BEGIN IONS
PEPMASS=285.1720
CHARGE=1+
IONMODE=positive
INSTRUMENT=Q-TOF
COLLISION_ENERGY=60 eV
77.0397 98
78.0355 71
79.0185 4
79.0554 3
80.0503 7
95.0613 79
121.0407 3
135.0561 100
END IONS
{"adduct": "[M+H]+", "formula": "C16H20N4O", "smiles": "CC(C)(C)n1nc(C(=O)Nc2ccccn2)cc1C1CC1"}
